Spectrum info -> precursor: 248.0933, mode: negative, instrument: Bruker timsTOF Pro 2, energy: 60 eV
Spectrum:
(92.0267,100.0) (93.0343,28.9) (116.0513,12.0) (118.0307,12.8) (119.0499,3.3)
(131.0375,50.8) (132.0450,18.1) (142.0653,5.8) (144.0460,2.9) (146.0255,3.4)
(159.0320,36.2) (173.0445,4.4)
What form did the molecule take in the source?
[M-H]-
Monoisotopic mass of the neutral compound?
249.1001
Precursor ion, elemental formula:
C13H14NO4-
MS2 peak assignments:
159.0320 C9H5NO2-; 132.0450 C8H6NO-; 131.0375 C8H5NO-; 93.0343 C6H5O-; 92.0267 C6H4O-
Give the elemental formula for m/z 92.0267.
C6H4O-
From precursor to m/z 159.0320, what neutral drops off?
C4H9O2
Provide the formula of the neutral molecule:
C13H15NO4
Determine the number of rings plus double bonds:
7
Q: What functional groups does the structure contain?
carboxylic acid; amide; methoxy; benzene ring
Give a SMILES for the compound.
COc1cccc(C(=O)N(CC(=O)O)C2CC2)c1
Compound:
2-[N-cyclopropyl-1-(3-methoxyphenyl)formamido]acetic acid
